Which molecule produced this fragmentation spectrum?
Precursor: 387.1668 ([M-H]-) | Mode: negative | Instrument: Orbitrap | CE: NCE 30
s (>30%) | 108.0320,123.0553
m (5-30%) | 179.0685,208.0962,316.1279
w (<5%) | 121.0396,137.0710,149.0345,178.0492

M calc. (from [M-H]-): 387.1668 + 1.0073 = 388.1741 Da
For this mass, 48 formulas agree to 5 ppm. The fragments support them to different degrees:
C14H25ClN8O3 +0.7 ppm, 100%
C13H25N8O4P +1.1 ppm, 100%
C19H24N4O5 -1.5 ppm, 100%
C12H21FN10O4 +2.4 ppm, 100%
C12H24N10O3S -3.3 ppm, 100%
Candidate C19H24N4O5 preferred (-1.5 ppm, RDBE 10); candidates such as C14H25ClN8O3 achieve the same coverage only with more heteroatom kinds.
Here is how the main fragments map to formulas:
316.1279 C16H18N3O4-, loss of C3H5NO
149.0345 C7H5N2O2-, loss of C12H18N2O3
123.0553 C6H7N2O-, loss of C13H16N2O4
108.0320 C5H4N2O-, loss of C14H19N2O4
The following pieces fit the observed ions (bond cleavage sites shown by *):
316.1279 *Nc1ccc(OCC(=O)NCc2cc(OC)cc(OC)c2)nc1
123.0553 *COc1ccc(N*)cn1
108.0320 *Nc1ccc(O*)nc1
Hit: N-[(3,5-DIMETHOXYPHENYL)METHYL]-2-({5-[(ETHYLCARBAMOYL)AMINO]PYRIDIN-2-YL}OXY)ACETAMIDE, C19H24N4O5, C(Oc1ccc(NC(=O)NCC)cn1)C(=O)NCc1cc(OC)cc(OC)c1
